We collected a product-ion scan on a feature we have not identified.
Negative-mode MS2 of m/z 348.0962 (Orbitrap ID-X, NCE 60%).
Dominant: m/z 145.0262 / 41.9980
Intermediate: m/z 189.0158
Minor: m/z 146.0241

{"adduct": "[M-H]-", "neutral_mass": "349.1038", "precursor_ion": "C17H13F3N3O2-", "diagnostic_ions": "41.9980 = cyanate", "formula": "C17H14F3N3O2", "groups": "amide, benzene ring, furan, pyrazole, trifluoromethyl", "smiles": "Cn1nccc1-c1ccc(CNC(=O)c2ccccc2C(F)(F)F)o1"}
